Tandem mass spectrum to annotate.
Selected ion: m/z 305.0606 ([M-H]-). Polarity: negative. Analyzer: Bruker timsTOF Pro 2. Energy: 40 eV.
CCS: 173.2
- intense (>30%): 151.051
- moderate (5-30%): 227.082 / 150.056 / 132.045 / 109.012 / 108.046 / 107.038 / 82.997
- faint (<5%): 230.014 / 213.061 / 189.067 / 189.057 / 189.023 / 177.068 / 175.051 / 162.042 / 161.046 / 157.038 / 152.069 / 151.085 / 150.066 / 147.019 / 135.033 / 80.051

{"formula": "C14H14N2O4S", "name": "3-[(1-methyl-6-oxo-1,6-dihydropyridin-3-yl)formamido]-3-(thiophen-2-yl)propanoic acid", "smiles": "Cn1cc(C(=O)NC(CC(=O)O)c2cccs2)ccc1=O"}
